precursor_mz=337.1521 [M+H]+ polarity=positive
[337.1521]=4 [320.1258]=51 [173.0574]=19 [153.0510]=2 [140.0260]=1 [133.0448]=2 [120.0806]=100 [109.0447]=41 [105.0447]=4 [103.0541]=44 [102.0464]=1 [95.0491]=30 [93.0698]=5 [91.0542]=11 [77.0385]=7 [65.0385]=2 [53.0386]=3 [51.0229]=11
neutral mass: 336.1449
candidate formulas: C18H19F3N2O (-0.4 ppm), C12H21FN4O6 (+0.9 ppm), C10H23F3N4O3S (+1.6 ppm), C13H25FN4OS2 (-1.7 ppm), C15H20F4N2O2 (-3.8 ppm); 23 CHNOPSFCl formulas within 5 ppm
formula: C18H19F3N2O
smiles: NC(CNC(=O)CC(c1ccccc1)C(F)(F)F)c1ccccc1
instrument: Orbitrap ID-X, MSn scans merged into one pseudo-MS2
collision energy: stepped or merged NCE 15/20/40/60
